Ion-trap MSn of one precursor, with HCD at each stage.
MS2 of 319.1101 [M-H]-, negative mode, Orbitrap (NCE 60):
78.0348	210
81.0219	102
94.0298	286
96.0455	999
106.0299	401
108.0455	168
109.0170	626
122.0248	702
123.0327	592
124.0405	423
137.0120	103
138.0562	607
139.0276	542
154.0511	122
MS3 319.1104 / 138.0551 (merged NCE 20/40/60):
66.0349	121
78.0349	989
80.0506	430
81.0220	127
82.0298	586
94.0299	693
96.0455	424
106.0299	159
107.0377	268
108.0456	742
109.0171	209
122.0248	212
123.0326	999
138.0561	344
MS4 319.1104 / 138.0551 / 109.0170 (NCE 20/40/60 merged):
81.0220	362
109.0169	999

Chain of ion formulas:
C16H16FN2O4-, minus C9H8FNO2 gives C7H8NO2-, minus C2H5 gives C5H3NO2-
So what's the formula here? C16H17FN2O4. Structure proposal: COc1cn(CC(=O)NCc2ccc(F)cc2)c(CO)cc1=O.
